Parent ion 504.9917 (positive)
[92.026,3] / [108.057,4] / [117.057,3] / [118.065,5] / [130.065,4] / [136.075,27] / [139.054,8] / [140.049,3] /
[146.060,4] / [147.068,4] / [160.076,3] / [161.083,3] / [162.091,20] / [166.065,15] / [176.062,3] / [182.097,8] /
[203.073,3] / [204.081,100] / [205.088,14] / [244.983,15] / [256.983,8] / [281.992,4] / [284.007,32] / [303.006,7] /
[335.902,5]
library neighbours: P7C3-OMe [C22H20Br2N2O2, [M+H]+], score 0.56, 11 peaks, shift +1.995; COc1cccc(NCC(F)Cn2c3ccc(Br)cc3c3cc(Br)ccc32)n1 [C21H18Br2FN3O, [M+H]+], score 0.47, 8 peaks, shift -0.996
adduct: [M+H]+
neutral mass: 503.9848
formula: C22H19Br2FN2O
fragments: 303.006 C15H11BrFN+; 284.007 C15H11BrN+; 256.983 C13H8BrN+; 244.983 C12H8BrN+; 182.097 C10H13FNO+; 162.091 C10H12NO+; 136.075 C8H10NO+; 118.065 C8H8N+
smiles: COc1cccc(NCC(F)Cn2c3ccc(Br)cc3c3cc(Br)ccc32)c1
name: P7C3-A20
instrument: Orbitrap ID-X, MSn scans merged into one pseudo-MS2
collision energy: merged NCE 20/30/40/60
